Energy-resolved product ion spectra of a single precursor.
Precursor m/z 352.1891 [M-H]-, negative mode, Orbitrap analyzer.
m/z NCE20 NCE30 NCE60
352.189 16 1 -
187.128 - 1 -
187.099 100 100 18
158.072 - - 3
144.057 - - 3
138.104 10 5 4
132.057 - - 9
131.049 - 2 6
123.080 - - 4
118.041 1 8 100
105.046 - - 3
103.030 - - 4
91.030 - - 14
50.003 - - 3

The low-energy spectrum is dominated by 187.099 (C10H11N4-), the high-energy spectrum by 118.041 (C6H4N3-).
fragments	187.099 C10H11N4-; 118.041 C6H4N3-; 91.030 C5H3N2-
formula	C18H23N7O
smiles	CCCc1cc(NC(=O)N2CCN(c3ccc(C#N)cn3)CC2)n(C)n1
name	4-(5-cyanopyridin-2-yl)-N-(1-methyl-3-propyl-1H-pyrazol-5-yl)piperazine-1-carboxamide
